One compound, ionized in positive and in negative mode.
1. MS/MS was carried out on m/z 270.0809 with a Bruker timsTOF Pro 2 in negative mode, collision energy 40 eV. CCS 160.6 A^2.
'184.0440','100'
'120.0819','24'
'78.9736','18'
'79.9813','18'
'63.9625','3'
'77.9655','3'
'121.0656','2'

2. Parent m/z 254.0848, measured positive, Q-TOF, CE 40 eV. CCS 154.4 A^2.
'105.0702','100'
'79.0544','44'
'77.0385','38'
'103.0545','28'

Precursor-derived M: 271.0882 from 270.0809 as [M-H]-, 271.0881 from 254.0848 as [M+H-H2O]+.
1. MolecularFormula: C12H17NO4S
2. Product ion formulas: from the [M-H]- precursor, 184.0440 C8H10NO2S-; 79.9813 H2NO2S-; 78.9736 HNO2S-; 63.9625 O2S-
3. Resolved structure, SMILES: Cc1ccc(C)c(S(=O)(=O)NCCCC(=O)O)c1
